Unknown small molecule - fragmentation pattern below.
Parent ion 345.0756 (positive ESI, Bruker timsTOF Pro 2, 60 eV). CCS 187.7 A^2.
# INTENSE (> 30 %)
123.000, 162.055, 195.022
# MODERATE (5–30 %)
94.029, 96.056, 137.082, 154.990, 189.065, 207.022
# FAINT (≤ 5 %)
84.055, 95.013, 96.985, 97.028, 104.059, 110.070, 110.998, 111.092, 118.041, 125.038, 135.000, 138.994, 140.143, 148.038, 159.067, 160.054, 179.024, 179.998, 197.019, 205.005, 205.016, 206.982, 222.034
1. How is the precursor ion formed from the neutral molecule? [M+H]+
2. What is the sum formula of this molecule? C16H13ClN4O3
3. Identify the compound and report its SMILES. Cc1nnc2n1CCN(C(=O)c1cc(=O)c3cc(Cl)ccc3o1)C2
